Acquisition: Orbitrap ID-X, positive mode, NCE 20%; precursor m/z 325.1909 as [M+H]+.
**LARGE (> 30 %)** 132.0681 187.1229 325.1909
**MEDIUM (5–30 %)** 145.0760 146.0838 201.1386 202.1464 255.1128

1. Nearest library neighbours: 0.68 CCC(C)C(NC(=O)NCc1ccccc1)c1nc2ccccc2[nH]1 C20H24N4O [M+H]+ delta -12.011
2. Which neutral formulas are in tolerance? C20H24N2O2 (-0.5 ppm), C12H28N4O4S (+1.5 ppm), C15H24F4N2O (+3.5 ppm); 13 CHNOPSFCl formulas within 5 ppm
3. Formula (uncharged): C20H24N2O2
4. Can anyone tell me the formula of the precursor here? C20H25N2O2+
5. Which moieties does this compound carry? methoxy, benzene ring, imidazole
6. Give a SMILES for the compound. CCC(C)Cn1c(COc2ccc(OC)cc2)nc2ccccc21
